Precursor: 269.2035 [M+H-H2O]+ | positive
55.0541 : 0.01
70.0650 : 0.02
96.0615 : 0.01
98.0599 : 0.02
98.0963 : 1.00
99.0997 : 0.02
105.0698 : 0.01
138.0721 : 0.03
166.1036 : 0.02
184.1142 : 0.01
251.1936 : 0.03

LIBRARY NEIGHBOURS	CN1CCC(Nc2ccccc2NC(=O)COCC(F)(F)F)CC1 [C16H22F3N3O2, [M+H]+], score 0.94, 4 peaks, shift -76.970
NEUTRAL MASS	286.2064
FORMULA	C13H27BN2O4
RDBE	2
NAME	Arginase inhibitor 1
SMILES	NC(CCCCB(O)O)(CCN1CCCCC1)C(=O)O
INSTRUMENT	Orbitrap ID-X
COLLISION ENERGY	NCE 60
